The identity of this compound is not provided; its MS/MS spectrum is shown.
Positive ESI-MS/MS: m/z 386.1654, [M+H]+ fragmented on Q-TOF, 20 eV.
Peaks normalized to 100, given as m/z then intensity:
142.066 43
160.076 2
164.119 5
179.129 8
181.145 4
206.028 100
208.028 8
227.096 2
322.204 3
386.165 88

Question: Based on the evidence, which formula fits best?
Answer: C19H23N5O2S
Question: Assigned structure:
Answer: CC(C)c1nc2n(n1)CCCC2NS(=O)(=O)Cc1cccc2cccnc12
